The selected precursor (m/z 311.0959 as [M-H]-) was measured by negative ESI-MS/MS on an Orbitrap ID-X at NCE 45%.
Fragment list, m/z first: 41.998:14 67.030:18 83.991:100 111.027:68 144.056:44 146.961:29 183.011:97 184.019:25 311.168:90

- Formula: C16H16N4OS
- Major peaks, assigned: 144.056 C8H6N3-; 111.027 C6H7S-; 67.030 C3H3N2-; 41.998 CNO-
- Which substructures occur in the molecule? amide; pyridine; thiophene; imidazole
- What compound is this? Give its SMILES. Cc1cc(C(=O)NCc2ccc(-n3ccnc3)nc2)sc1C
